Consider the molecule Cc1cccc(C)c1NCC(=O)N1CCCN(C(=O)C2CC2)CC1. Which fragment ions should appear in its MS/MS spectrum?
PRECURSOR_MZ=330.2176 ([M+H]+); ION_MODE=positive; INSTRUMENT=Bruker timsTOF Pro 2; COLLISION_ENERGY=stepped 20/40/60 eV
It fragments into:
330.219, 100 "C19H28N3O2+" | 169.134, 19 "C9H17N2O+" | 134.097, 84 "C9H12N+" | 126.092, 5 "C7H12NO+" |
121.089, 3 "C8H11N+" | 105.071, 17 "C8H9+" | 103.055, 3 "C8H7+" | 101.108, 8 "C5H13N2+" |
79.055, 3 | 77.039, 3 "C6H5+"
